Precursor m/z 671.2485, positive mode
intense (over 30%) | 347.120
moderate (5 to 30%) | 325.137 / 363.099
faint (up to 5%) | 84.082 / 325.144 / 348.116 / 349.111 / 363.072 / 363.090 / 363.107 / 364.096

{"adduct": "[2M+Na]+", "formula": "C16H21FN2O2S", "rdbe": "7", "groups": "amide, thioether, benzene ring, piperidine, aryl fluoride", "name": "N-(1-acetylpiperidin-4-yl)-2-{[(3-fluorophenyl)methyl]sulfanyl}acetamide", "smiles": "CC(=O)N1CCC(NC(=O)CSCc2cccc(F)c2)CC1", "instrument": "Bruker timsTOF Pro 2", "collision_energy": "20/40/60 eV combined", "ccs": "244.9"}
